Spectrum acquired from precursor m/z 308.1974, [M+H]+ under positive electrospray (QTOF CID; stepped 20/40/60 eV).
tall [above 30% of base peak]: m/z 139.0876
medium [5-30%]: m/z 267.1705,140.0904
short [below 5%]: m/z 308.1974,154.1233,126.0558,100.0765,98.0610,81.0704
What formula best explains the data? C16H25N3O3
Calculated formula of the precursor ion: C16H26N3O3+
Substructures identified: amide; morpholine
Which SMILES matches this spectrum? Cc1noc(C)c1N(C)CC(=O)N1CCOC2CCCCC21
Name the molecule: 2-[(3,5-dimethyl-1,2-oxazol-4-yl)(methyl)amino]-1-(octahydro-2H-1,4-benzoxazin-4-yl)ethan-1-one
